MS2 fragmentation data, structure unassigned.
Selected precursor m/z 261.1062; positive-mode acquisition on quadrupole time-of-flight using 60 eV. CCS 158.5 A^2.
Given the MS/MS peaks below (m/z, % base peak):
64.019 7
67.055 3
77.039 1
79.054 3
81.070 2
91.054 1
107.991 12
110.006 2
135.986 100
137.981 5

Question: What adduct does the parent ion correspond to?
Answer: [M+H]+
Question: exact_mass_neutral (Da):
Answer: 260.0983
Question: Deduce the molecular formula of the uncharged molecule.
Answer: C14H16N2OS
Question: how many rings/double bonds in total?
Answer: 8
Question: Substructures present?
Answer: amide; nitrile; pyrrolidine; thiophene
Question: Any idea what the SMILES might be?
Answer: N#Cc1ccsc1C(=O)N1CC2CCCCC2C1
